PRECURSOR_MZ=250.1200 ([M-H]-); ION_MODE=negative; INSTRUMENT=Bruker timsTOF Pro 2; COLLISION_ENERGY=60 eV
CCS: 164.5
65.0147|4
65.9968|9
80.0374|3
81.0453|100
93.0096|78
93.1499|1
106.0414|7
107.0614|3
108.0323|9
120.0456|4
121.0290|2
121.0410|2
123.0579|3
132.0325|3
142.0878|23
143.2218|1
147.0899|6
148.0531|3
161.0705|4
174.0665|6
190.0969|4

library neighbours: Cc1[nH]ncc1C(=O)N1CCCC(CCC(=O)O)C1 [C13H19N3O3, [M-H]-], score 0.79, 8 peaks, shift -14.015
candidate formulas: C12H17N3O3 (+1.1 ppm), C10H19F2N3S (+2.0 ppm), C9H18FN3O4 (-3.4 ppm), C10H22NO4P (-5.4 ppm); 9 CHNOPSFCl formulas within 10 ppm
formula: C12H17N3O3
groups: carboxylic acid, amide, piperidine, pyrazole
smiles: Cc1[nH]ncc1C(=O)N1CCC(C(=O)O)CC1C
